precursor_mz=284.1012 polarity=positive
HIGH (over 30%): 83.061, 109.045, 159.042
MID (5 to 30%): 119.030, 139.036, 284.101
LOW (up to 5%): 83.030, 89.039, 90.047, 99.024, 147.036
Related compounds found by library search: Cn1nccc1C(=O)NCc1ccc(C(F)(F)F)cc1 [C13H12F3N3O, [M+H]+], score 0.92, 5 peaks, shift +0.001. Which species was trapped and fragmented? [M+H]+. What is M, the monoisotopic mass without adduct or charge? 283.0932. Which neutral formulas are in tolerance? C13H12F3N3O (+2.4 ppm), C11H17F3NO2P (-3.4 ppm), C12H23Cl2NS (+3.9 ppm), C8H19ClN5O2P (-9.1 ppm); 30 CHNOPSFCl formulas within 10 ppm. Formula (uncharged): C13H12F3N3O. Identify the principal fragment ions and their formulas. 159.042 C8H6F3+, 109.045 C7H6F+, 83.061 C4H7N2+. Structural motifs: benzene ring; trifluoromethyl. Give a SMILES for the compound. FC(F)(F)c1cccc(CNc2nc(C3CC3)no2)c1. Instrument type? Bruker timsTOF Pro 2. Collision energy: 20/40/60 eV combined. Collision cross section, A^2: 160.2.
